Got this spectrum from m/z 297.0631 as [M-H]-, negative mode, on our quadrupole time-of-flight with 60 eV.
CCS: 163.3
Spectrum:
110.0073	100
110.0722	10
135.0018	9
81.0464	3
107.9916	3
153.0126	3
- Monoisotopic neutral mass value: 298.0700
- Precursor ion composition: C12H11F2N4OS-
- What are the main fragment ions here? 135.0018 C6H3N2S-, 110.0722 C5H8N3-, 110.0073 C5H4NS-
- The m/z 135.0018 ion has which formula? C6H3N2S-
- Name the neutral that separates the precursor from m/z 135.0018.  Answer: C6H8F2N2O
- Which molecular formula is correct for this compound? C12H12F2N4OS
- IHD? 8
- Functional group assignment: amide; thioether; pyridine; imidazole
- What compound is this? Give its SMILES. O=C(NCCc1ncc[nH]1)c1cccnc1SC(F)F
